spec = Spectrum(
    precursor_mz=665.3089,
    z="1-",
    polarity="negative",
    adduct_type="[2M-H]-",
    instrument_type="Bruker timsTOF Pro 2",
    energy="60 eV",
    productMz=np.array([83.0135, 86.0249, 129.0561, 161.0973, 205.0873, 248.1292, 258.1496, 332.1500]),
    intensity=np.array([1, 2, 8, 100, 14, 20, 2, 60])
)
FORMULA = C18H23NO5
NAME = 2-[4-(4-phenyloxane-4-carbonyl)morpholin-2-yl]acetic acid
SMILES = O=C(O)CC1CN(C(=O)C2(c3ccccc3)CCOCC2)CCO1
